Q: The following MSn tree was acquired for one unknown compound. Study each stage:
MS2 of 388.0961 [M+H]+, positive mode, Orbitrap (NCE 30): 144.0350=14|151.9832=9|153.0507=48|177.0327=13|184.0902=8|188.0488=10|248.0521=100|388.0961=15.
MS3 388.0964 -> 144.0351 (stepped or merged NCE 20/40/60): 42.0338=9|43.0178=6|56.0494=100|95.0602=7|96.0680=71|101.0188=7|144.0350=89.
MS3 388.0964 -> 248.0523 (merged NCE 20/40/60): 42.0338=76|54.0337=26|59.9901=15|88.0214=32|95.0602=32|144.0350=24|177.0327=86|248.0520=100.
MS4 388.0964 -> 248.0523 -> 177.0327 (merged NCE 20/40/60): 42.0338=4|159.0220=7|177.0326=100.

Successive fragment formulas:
C16H20F2N3O2S2+ -(C8H6F2)-> C8H14N3O2S2+
Q: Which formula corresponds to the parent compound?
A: C16H19F2N3O2S2
Q: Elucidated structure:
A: Cc1nc(S(=O)(=O)N2CCSC(c3cc(F)ccc3F)CC2)cn1C
